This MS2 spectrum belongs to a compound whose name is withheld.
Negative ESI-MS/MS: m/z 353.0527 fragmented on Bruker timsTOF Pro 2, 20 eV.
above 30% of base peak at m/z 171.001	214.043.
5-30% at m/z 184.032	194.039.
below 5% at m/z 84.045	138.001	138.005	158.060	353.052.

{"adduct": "[M-H]-", "formula": "C16H16ClFN2O2S", "smiles": "O=C(NCc1ccsc1)N1CCOC(c2ccc(F)c(Cl)c2)C1"}
